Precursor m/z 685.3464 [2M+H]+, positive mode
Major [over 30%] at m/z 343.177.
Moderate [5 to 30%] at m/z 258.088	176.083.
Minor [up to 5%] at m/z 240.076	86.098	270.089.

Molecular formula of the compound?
C18H22N4O3
Identify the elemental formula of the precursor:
C36H45N8O6+
Q: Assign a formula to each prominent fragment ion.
343.177 C18H23N4O3+, 258.088 C13H12N3O3+, 240.076 C13H10N3O2+, 176.083 C9H10N3O+
What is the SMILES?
CC(C)CN1CC(C(=O)NCc2nc3ccccc3c(=O)[nH]2)CC1=O
Instrument:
Bruker timsTOF Pro 2
Energy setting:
20/40/60 eV combined
CCS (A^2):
250.6
